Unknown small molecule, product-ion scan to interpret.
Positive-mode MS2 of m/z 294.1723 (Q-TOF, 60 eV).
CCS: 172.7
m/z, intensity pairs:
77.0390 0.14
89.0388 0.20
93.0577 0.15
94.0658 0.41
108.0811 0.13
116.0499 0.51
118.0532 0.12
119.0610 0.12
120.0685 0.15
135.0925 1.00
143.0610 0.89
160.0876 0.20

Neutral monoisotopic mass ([M+H]+): 294.1723 - 1.0073 = 293.1650 Da
Within 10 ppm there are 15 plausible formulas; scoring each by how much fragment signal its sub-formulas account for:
C14H20FN5O -0.6 ppm, 100%
C16H24ClN3 -2.9 ppm, 78%
C17H19N5 +3.3 ppm, 100%
C16H23NO4 +7.9 ppm, 38%
C14H23N5S -8.2 ppm, 100%
Parsimony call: C17H19N5 (+3.3 ppm, RDBE 11) beats C14H23N5S, which covers the fragments equally but needs more heteroatom kinds.
Explained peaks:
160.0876 C9H10N3+, loss of C8H10N2
143.0610 C9H7N2+, loss of C8H13N3
135.0925 C8H11N2+, loss of C9H9N3
116.0499 C8H6N+, loss of C9H14N4
94.0658 C6H8N+, loss of C11H12N4
Structure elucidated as Cc1cccc2ncnc(NC3CCCc4nn(C)cc43)c12; its formula is C17H19N5.
